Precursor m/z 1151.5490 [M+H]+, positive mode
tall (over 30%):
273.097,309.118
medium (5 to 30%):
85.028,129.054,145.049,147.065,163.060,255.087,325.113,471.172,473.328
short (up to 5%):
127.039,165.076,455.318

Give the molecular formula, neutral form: C54H86O26. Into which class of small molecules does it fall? Lipids and lipid-like molecules > Prenol lipids > Terpene glycosides. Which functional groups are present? carboxylic acid; ester; alcohol; glycoside. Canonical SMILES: CC1OC(OC2C(CO)OC(OCC3OC(OC(=O)C45CCC6(C)C(=CCC7C8(C)CC(O)C(O)C(C)(C(=O)O)C8CCC76C)C4CC(C)(C)CC5O)C(OC4OC(CO)C(O)C(O)C4O)C(O)C3O)C(O)C2O)C(O)C(O)C1O. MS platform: Orbitrap ID-X. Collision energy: 15% (normalized).
